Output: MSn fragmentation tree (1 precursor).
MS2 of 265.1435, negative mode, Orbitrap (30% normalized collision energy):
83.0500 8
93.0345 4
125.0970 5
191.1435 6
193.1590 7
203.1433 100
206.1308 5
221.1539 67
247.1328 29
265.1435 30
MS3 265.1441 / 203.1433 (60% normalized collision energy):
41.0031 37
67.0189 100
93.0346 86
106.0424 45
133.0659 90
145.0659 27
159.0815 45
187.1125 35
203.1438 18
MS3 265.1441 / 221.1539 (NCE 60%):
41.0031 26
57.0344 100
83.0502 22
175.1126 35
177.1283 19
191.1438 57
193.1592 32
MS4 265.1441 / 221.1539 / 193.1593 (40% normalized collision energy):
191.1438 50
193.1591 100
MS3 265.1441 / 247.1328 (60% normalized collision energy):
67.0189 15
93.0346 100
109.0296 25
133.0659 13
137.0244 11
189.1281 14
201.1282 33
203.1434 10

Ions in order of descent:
C15H21O4-, minus CH2O3 gives C14H19O-
C15H21O4-, minus CO2 gives C14H21O2-, minus CO gives C13H21O-
C15H21O4-, minus H2O gives C15H19O3-
1. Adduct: [M-H]-
2. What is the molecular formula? C15H22O4
3. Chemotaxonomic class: Prenol lipids / Terpene lactones
4. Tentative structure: CC1=C2CC3(C)C(C)CCCC3C(O)C2(O)OC1=O
5. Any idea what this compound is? (4aR,5S)-9,9a-dihydroxy-3,4a,5-trimethyl-5,6,7,8,8a,9-hexahydro-4H-benzo[f][1]benzofuran-2-one
